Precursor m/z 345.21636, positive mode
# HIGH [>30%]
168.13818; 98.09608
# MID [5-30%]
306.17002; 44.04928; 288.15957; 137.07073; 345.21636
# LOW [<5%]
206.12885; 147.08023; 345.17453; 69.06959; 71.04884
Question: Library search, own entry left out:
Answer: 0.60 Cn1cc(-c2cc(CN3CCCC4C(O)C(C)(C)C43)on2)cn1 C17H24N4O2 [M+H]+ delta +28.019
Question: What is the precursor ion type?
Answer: [M+H]+
Question: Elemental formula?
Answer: C20H28N2O3
Question: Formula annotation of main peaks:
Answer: 288.15957 C17H22NO3+; 206.12885 C13H18O2+; 168.13818 C10H18NO+; 147.08023 C10H11O+; 98.09608 C6H12N+; 44.04928 C2H6N+
Question: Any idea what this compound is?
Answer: 4-[(1-BUTANOYLPIPERIDIN-3-YL)METHOXY]-N-CYCLOPROPYLBENZAMIDE
Question: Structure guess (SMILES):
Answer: CCCC(=O)N1CCCC(COc2ccc(C(=O)NC3CC3)cc2)C1
Question: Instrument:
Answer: Orbitrap ID-X
Question: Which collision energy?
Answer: NCE 20/30/60 merged
